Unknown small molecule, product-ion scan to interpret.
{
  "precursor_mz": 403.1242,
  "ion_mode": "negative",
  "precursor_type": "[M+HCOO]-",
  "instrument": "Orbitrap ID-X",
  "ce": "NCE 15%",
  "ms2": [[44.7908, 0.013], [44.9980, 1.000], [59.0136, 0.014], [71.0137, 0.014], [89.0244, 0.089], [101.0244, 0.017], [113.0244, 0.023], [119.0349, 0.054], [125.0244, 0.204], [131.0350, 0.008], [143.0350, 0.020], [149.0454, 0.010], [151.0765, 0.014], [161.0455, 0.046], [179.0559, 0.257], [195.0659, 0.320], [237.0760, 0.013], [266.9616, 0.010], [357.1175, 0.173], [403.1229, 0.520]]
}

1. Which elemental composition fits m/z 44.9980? CHO2-
2. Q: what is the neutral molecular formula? C16H22O9
3. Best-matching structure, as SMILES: C=CC1C(OC2OC(CO)C(O)C(O)C2O)OC=C2C(=O)OCCC21
4. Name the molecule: Sweroside
5. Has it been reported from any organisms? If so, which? Swertia japonica, Lonicera japonica, Gentiana lutea, Swertia punicea and others
